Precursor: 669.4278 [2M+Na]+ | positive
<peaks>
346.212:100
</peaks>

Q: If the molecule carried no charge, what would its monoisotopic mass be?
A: 323.2209
Q: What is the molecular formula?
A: C17H29N3O3
Q: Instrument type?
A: Bruker timsTOF Pro 2
Q: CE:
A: stepped 20/40/60 eV
Q: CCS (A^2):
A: 257.1
